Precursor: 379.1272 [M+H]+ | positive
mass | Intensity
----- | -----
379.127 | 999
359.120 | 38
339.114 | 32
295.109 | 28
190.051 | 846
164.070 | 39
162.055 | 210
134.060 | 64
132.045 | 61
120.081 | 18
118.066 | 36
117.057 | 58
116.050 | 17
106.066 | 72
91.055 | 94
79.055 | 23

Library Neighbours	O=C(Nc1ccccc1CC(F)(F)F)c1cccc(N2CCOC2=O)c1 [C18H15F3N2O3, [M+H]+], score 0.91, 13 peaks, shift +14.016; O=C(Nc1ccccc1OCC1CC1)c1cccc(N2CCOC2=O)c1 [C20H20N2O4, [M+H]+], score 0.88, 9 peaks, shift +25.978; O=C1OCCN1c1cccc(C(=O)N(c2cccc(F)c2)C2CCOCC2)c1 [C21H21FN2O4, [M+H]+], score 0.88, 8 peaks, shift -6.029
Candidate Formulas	C19H17F3N2O3 (+2.1 ppm), C13H18F3N6O2P (+4.8 ppm), C19H20ClF5 (+6.8 ppm), C9H21ClF2N8O2S (+9.1 ppm), C16H19ClF4N4 (-9.3 ppm); 140 CHNOPSFCl formulas within 10 ppm
Formula	C19H17F3N2O3
Rdbe	11
Smiles	O=C(Nc1ccccc1CCC(F)(F)F)c1cccc(N2CCOC2=O)c1
Instrument	Bruker timsTOF Pro 2
Collision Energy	20/40/60 eV combined
Ccs	191.3
